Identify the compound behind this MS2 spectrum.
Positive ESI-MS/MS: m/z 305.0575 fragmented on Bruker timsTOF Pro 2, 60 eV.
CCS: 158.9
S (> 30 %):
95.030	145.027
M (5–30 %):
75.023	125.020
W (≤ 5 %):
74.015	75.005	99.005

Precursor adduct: [M+H-CH3OH]+
Identify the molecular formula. C13H15F3N2O3S
Enter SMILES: O=S(=O)(c1cccc(C(F)(F)F)c1)N(CCC#N)CCOC
